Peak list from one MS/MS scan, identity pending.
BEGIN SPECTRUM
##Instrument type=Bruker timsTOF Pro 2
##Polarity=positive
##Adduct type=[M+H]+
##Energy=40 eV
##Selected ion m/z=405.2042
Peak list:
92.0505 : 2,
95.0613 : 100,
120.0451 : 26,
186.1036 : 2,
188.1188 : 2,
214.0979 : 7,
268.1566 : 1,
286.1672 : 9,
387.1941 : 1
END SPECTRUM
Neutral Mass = 404.1961
Precursor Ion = C22H25N6O2+
Fragments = 214.0979 C12H12N3O+; 120.0451 C7H6NO+; 95.0613 C5H7N2+
Formula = C22H24N6O2
Rdbe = 14
Groups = amide, aniline nitrogen, urea, benzene ring, imidazole
Smiles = Cc1ccc(NC(=O)c2ccc(NCc3nccn3C)cc2)cc1N1CCNC1=O
